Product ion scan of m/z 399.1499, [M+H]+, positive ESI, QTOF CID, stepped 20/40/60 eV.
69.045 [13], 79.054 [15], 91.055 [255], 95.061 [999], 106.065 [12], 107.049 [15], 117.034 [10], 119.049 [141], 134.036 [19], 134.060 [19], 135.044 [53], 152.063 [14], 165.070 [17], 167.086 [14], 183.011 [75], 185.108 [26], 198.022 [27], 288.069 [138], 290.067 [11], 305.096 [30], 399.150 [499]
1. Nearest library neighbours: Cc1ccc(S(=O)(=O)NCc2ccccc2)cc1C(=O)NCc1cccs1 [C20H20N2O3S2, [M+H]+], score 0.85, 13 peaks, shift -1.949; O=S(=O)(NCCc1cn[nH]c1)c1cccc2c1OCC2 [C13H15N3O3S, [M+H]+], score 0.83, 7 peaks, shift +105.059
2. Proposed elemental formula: C20H22N4O3S
3. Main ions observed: 305.096 C15H17N2O3S+; 288.069 C15H14NO3S+; 183.011 C8H7O3S+; 119.049 C8H7O+; 95.061 C5H7N2+; 91.055 C7H7+
4. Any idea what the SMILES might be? Cc1ccc(S(=O)(=O)NCc2ccccc2)cc1C(=O)NC(C)c1ncc[nH]1
